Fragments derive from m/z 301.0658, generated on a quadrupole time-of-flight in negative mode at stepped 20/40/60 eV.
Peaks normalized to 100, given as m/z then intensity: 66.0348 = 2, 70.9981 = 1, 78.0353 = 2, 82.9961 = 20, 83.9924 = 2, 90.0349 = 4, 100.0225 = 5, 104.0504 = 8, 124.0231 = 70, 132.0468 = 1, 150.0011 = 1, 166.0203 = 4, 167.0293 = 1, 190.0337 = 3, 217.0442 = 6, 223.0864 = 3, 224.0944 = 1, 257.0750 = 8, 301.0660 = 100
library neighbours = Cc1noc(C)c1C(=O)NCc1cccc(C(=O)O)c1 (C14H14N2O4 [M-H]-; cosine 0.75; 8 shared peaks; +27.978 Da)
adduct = [M-H]-
candidate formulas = C15H11F5O (+0.2 ppm), C15H14N2O3S (+1.9 ppm), C10H21Cl2N2O2P (+4.3 ppm), C9H17Cl2FN4O2 (+6.0 ppm), C7H10F4N6O3 (-6.5 ppm); 59 CHNOPSFCl formulas within 10 ppm
formula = C15H14N2O3S
precursor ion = C15H13N2O3S-
fragments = 257.0750 C14H13N2OS-, 217.0442 C11H9N2OS-, 166.0203 C7H6N2OS-, 124.0231 C6H6NS-, 104.0504 C7H6N-
neutral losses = CO2 (carbon dioxide) to 257.0750
smiles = c1(C2CC2)nc(C(=O)NCc2cccc(C(=O)O)c2)cs1
